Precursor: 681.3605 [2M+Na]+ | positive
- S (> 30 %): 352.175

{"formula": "C17H23N5O2", "fragments": "352.175 C17H23N5NaO2+", "instrument": "Bruker timsTOF Pro 2", "collision_energy": "stepped 20/40/60 eV", "ccs": "266.1"}
